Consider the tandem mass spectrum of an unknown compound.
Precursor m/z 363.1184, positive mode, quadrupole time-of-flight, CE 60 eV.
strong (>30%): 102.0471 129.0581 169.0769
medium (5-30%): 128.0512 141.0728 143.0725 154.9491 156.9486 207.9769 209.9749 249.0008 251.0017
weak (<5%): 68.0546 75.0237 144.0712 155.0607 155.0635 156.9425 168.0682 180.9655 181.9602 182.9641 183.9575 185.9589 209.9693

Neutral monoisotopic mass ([M+H]+): 363.1184 - 1.0073 = 362.1111 Da
The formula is C17H23BrN4 (+1.4 ppm, RDBE 8).
Sub-formulas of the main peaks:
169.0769 C11H9N2+, loss of C6H15BrN2
168.0682 C11H8N2+, loss of C6H16BrN2
155.0607 C10H7N2+, loss of C7H17BrN2
154.9491 C6H4Br+, loss of C11H20N4
Fragment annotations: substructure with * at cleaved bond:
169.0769 *Cc1cn(-c2ccc(*)cc2)nc1C
168.0682 *Cc1cn(-c2ccc(*)cc2)nc1C
155.0607 *c1ccc(-n2cc(*)c(C)n2)cc1
154.9491 *c1ccc(Br)cc1
Correct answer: Cc1nn(-c2ccc(Br)cc2)cc1CN(C)C1CCNCC1 with formula C17H23BrN4
